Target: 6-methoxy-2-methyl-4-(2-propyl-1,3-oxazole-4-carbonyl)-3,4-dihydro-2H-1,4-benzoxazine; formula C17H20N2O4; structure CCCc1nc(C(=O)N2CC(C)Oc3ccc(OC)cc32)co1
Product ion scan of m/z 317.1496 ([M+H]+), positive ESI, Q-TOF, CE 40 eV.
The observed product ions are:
#Ion m/z  INTENSITY  assignment
80.0498  0.04  C5H6N+
110.0605  0.57  C6H8NO+
138.0554  1.00  C7H8NO2+
150.0556  0.17  C8H8NO2+
156.0662  0.06
179.0954  0.13  C10H13NO2+
206.0811  0.05  C11H12NO3+
